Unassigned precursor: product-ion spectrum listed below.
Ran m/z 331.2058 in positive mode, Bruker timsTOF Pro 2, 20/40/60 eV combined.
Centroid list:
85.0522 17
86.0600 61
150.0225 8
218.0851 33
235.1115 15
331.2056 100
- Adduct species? [M+H]+
- Formula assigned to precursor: C16H31N2O3S+
- Major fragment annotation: 218.0851 C9H16NO3S+, 86.0600 C4H8NO+, 85.0522 C4H7NO+
- Fragment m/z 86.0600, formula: C4H8NO+
- Interpret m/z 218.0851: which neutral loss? C7H15N
- Based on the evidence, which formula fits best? C16H30N2O3S
- Which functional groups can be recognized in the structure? amide, secondary amine
- Which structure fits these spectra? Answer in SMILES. O=C(CS(=O)(=O)C1CCCC1)NCCNC1CCCCCC1
